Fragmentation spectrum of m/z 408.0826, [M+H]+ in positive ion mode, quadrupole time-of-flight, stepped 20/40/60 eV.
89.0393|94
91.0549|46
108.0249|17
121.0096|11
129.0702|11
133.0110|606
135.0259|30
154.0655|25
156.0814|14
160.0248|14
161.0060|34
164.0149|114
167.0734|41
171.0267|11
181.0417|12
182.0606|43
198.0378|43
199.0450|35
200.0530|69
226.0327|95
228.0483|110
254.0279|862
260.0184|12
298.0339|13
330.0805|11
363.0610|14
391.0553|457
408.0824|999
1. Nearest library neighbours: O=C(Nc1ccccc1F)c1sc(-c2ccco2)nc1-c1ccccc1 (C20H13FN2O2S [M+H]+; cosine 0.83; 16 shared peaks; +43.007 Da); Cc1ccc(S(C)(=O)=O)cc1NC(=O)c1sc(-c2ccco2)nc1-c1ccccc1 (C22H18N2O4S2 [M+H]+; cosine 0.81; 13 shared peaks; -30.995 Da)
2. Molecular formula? C21H14FN3O3S
3. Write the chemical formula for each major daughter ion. 391.0553 C21H12FN2O3S+; 228.0483 C13H10NOS+; 200.0530 C12H10NS+; 198.0378 C12H8NS+; 164.0149 C8H3FNO2+
4. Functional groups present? amide, benzene ring, furan, thiazole, aryl fluoride
5. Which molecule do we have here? N-(3-carbamoyl-4-fluorophenyl)-2-(furan-2-yl)-4-phenyl-1,3-thiazole-5-carboxamide
6. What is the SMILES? O=C(N)c1cc(NC(=O)c2sc(-c3ccco3)nc2-c2ccccc2)ccc1F
